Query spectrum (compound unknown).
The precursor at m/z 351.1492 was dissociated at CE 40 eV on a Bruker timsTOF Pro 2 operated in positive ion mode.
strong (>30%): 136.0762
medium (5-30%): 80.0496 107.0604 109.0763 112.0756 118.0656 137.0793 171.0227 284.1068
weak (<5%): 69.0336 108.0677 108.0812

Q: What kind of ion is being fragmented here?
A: [M+H]+
Q: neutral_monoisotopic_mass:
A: 350.1413
Q: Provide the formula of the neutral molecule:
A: C16H22N4O3S
Q: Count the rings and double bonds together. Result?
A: 8
Q: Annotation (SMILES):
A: Cn1cc(C2CS(=O)(=O)CCN2C(=O)CCCn2cccc2)cn1
